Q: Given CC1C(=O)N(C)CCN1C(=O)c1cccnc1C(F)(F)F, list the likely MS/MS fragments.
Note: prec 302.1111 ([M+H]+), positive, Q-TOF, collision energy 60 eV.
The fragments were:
strong (>30%): 146.021 96.025
medium (5-30%): 174.016 131.024 103.029 76.018
weak (<5%): 151.031 158.072
